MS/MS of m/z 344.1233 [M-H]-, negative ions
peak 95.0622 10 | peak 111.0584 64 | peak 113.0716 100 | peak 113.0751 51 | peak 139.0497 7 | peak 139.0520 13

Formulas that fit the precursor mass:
C15H18F3N3O3 (+1.6 ppm), C16H25FNO2PS (-6.3 ppm), C13H18ClF2N7 (+7.4 ppm); 65 CHNOPSFCl formulas within 10 ppm
Formula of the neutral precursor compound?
C15H18F3N3O3
What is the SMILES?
COc1ccc(CNC(=O)NCC(=O)NC2CC2)c(C(F)(F)F)c1
Instrument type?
Bruker timsTOF Pro 2
Which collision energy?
40 eV
CCS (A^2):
179.8
